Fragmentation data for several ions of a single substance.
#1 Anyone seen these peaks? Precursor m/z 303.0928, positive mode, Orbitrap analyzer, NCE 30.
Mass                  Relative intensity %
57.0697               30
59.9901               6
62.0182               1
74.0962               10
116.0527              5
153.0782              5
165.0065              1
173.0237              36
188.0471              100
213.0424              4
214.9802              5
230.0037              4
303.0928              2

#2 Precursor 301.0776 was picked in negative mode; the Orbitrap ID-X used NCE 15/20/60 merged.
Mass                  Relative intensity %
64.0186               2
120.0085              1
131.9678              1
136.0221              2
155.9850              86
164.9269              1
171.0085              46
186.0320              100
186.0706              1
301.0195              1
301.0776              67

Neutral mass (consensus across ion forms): 302.0855 from 303.0928 as [M+H]+; 302.0849 from 301.0776 as [M-H]-
Formula	C13H19ClN2O2S
Fragments	from the [M+H]+ precursor, 188.0471 C8H11ClNO2+, 173.0237 C7H8ClNO2+, 74.0962 C4H12N+, 59.9901 CH2NS+, 57.0697 C4H9+
Smiles	COc1cc(NC(=S)NCC(C)C)c(OC)cc1Cl
Name	1-(4-chloro-2,5-dimethoxyphenyl)-3-(2-methylpropyl)thiourea
